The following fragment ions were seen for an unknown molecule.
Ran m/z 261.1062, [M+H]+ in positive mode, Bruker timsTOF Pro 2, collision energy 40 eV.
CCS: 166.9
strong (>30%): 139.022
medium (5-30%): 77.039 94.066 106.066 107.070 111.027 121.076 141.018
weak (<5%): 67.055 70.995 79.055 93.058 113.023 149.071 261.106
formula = C14H16N2OS
smiles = Cc1cc(C(=O)NCc2ccncc2C)c(C)s1
